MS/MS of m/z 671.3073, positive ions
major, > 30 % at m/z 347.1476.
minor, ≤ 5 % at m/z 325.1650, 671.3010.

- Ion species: [2M+Na]+
- Candidate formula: C18H20N4O2
- Interpreted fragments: 347.1476 C18H20N4NaO2+
- MS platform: Bruker timsTOF Pro 2
- CE: stepped 20/40/60 eV
- Collision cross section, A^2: 272.5
